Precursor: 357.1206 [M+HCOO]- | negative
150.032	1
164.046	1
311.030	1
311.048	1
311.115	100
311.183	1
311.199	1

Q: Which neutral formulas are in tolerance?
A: C16H16N4O3 (+0.5 ppm), C8H17F5N4O3 (+1.0 ppm), C13H25FO3S2 (-1.7 ppm), C13H17FN4O4 (-3.2 ppm), C14H21N2O4P (-4.8 ppm); 22 CHNOPSFCl formulas within 5 ppm
Q: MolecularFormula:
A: C16H16N4O3
Q: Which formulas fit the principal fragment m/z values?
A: 311.115 C16H15N4O3-
Q: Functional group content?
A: amide; benzene ring; pyrimidine
Q: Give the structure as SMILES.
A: CCc1ccc(NC(=O)Cn2cnc3onc(C)c3c2=O)cc1
Q: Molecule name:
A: N-(4-ETHYLPHENYL)-2-{3-METHYL-4-OXO-4H,5H-[1,2]OXAZOLO[5,4-D]PYRIMIDIN-5-YL}ACETAMIDE
Q: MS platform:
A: Orbitrap ID-X
Q: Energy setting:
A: 15% (normalized)
